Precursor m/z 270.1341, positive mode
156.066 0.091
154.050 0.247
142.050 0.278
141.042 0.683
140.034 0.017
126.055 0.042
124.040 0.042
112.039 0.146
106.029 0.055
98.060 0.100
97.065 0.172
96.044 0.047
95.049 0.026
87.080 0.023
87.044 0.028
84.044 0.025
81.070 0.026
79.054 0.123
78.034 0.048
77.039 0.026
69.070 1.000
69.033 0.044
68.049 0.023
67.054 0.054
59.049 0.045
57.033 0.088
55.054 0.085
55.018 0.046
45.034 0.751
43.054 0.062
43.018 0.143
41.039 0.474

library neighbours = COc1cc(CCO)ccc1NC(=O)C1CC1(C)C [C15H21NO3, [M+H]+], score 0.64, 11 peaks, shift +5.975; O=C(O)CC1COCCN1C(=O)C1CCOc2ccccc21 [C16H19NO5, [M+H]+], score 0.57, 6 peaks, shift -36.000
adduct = [M+H]+
neutral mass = 269.1263
formula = C13H19NO5
groups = alcohol; methoxy; pyridine
smiles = COC(O)(CC(C)C)C1Oc2cc(C)[nH]c(=O)c2O1
instrument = Orbitrap ID-X
collision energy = 60% (normalized)
